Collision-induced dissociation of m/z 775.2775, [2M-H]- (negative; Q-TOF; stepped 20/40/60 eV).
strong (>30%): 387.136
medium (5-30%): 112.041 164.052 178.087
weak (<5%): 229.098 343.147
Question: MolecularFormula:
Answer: C20H21FN2O5
Question: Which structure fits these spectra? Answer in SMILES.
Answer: c1(C(=O)O)cc(CN(C)C(=O)CCN2C(=O)CCc3cc(F)ccc32)oc1C
